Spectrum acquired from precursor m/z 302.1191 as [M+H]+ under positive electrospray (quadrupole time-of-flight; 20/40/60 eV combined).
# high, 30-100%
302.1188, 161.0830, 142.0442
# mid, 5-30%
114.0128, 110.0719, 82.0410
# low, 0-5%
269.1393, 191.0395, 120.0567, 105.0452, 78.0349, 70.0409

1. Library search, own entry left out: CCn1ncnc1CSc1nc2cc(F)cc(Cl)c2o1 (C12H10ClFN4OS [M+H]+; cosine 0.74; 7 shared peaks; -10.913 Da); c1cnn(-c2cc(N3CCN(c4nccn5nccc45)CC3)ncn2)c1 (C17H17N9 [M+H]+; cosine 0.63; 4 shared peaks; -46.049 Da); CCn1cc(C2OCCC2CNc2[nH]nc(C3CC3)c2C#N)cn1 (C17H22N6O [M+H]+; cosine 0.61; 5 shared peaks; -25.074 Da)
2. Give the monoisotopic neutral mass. 301.1110
3. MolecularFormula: C13H15N7S
4. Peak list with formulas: 161.0830 C8H9N4+, 142.0442 C5H8N3S+, 110.0719 C5H8N3+
5. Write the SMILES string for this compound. CCn1ncnc1CSc1nnc(-c2cccnc2)n1C
